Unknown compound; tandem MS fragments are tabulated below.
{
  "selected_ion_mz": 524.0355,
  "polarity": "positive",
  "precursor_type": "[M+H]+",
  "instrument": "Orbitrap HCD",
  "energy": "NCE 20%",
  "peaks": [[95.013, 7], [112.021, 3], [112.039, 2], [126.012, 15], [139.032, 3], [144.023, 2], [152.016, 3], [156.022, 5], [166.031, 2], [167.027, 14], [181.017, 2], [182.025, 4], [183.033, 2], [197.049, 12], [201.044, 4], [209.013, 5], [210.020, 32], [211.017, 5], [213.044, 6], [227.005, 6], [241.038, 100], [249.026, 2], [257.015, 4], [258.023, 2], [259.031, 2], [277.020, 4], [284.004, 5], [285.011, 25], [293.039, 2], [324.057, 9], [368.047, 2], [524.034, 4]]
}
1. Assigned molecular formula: C19H17N5O7S3
2. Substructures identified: carboxylic acid; amide; lactam; aniline nitrogen; thioether; furan; thiazole
3. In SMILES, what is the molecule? CON=C(C(=O)NC1C(=O)N2C(C(=O)O)=C(CSC(=O)c3ccco3)CSC12)c1csc(N)n1
4. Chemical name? Ceftiofur
